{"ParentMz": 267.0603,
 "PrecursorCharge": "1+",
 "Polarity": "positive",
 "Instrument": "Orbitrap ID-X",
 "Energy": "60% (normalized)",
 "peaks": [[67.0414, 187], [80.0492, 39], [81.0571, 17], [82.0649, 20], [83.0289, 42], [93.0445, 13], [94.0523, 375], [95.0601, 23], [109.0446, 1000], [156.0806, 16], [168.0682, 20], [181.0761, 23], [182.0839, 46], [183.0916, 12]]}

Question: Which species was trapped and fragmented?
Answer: [M+H]+
Question: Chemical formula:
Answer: C12H11FN2O2S
Question: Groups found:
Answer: sulfonamide, benzene ring, pyridine, aryl fluoride
Question: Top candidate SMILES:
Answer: O=S(=O)(Cc1ccc(F)cc1)Nc1cccnc1
